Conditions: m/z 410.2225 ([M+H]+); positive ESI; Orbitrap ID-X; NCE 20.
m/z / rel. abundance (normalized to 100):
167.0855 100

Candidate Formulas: C27H27N3O (-0.5 ppm), C13H30F3N5O6 (+1.0 ppm), C18H33ClFN3O4 (+2.1 ppm), C20H24FN9 (+3.3 ppm), C16H30ClF2N7O (-4.0 ppm); 35 CHNOPSFCl formulas within 5 ppm
Formula: C27H27N3O
Fragments: 167.0855 C13H11+
Smiles: O=C(Cc1c[nH]c2ccccc12)N1CCN(C(c2ccccc2)c2ccccc2)CC1
